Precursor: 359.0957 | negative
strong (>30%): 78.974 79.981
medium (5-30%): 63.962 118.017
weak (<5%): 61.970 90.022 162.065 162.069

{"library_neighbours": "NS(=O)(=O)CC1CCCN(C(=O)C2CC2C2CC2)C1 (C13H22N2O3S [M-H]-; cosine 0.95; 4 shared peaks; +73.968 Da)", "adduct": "[M-H]-", "candidate_formulas": "C14H21ClN4O3S (+1.9 ppm), C14H20F4O4S (+3.1 ppm), C23H20S2 (+6.5 ppm), C14H18ClFN4O4 (+8.1 ppm); 117 CHNOPSFCl formulas within 10 ppm", "formula": "C14H21ClN4O3S", "fragments": "79.981 H2NO2S-; 78.974 HNO2S-; 63.962 O2S-; 61.970 NOS-", "smiles": "C(C1CCN(c2ncc(C(=O)N(C)C)cc2Cl)CC1)S(N)(=O)=O", "name": "5-chloro-N,N-dimethyl-6-[4-(sulfamoylmethyl)piperidin-1-yl]pyridine-3-carboxamide", "instrument": "Bruker timsTOF Pro 2", "collision_energy": "60 eV", "ccs": "192.2"}
